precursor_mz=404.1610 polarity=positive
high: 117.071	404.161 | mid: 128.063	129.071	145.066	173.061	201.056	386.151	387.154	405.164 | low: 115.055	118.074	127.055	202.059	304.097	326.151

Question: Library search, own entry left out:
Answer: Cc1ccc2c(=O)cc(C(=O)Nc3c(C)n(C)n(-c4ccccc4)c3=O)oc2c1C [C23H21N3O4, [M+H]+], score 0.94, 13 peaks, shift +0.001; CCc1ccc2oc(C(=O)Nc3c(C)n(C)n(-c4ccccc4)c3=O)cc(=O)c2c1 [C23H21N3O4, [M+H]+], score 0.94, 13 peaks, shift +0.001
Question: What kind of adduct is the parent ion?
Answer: [M+H]+
Question: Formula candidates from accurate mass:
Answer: C23H21N3O4 (+1.3 ppm), C15H26ClN7O2S (-5.0 ppm), C17H29ClF3NO2S (-5.6 ppm), C13H25N9O2S2 (-8.8 ppm); 125 CHNOPSFCl formulas within 10 ppm
Question: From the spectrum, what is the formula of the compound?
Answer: C23H21N3O4
Question: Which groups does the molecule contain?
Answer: amide, benzene ring, pyrazole
Question: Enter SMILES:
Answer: Cc1cc(C)c2oc(C(=O)Nc3c(C)n(C)n(-c4ccccc4)c3=O)cc(=O)c2c1
Question: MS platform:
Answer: Bruker timsTOF Pro 2
Question: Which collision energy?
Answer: stepped 20/40/60 eV
Question: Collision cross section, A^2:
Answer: 202.0
